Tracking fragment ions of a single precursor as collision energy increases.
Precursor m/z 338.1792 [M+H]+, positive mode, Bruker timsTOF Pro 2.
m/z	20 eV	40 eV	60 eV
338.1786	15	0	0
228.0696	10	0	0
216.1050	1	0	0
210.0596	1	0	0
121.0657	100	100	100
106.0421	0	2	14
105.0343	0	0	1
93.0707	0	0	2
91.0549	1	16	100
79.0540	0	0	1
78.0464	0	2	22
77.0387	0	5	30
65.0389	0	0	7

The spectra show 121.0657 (C8H9O+) as the strongest signal at low energy, with 91.0549 (C7H7+) taking its place at high energy.
Question: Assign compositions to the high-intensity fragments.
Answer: 228.0696 C10H14NO3S+, 121.0657 C8H9O+, 106.0421 C7H6O+, 91.0549 C7H7+, 78.0464 C6H6+, 77.0387 C6H5+
Question: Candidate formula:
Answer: C18H27NO3S
Question: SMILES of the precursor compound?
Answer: COc1cccc(CS(=O)CC(=O)NC2CCCCCCC2)c1
